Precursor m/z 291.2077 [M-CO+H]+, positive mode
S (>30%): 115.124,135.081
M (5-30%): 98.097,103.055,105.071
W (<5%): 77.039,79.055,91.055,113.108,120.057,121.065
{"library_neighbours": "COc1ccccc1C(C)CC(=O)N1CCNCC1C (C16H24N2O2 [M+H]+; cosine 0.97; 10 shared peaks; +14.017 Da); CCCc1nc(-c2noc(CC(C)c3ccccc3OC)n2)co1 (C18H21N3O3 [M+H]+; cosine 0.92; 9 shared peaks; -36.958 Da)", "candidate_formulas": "C11H26N8OS (+1.0 ppm), C17H31ClO3 (-2.6 ppm), C18H26N2O3 (+3.1 ppm), C13H26F4N2O2 (+7.2 ppm); 18 CHNOPSFCl formulas within 10 ppm", "formula": "C18H26N2O3", "precursor_ion": "C17H27N2O2+", "smiles": "CN(C)CC1CCCCN1C(=O)CCc1cccc2c1OCO2", "instrument": "Bruker timsTOF Pro 2", "collision_energy": "40 eV", "ccs": "171.2"}
